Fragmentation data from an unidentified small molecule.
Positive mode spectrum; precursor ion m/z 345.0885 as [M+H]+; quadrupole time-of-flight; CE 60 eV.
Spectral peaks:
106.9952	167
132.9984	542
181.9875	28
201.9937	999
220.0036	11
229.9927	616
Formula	C15H15F3N2O2S
Smiles	CC1CC(O)CCN1C(=O)c1cccc2sc(C(F)(F)F)nc12
